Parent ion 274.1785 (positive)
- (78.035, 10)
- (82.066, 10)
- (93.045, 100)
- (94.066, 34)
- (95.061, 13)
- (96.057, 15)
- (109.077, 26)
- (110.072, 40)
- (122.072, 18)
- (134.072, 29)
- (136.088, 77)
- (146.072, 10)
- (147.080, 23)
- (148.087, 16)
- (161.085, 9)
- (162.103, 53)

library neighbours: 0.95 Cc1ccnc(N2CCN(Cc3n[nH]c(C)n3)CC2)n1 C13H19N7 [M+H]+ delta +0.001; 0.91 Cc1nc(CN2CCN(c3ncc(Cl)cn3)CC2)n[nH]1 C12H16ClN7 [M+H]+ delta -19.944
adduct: [M+H]+
candidate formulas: C12H24ClN5 (-2.9 ppm), C13H19N7 (+3.8 ppm), C7H21F2N7O2 (-4.6 ppm); 9 CHNOPSFCl formulas within 10 ppm
formula: C13H19N7
fragments: 162.103 C9H12N3+, 136.088 C7H10N3+, 93.045 C5H5N2+
smiles: Cc1cnc(N2CCN(Cc3n[nH]c(C)n3)CC2)nc1
instrument: Bruker timsTOF Pro 2
collision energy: 60 eV
ccs: 168.4
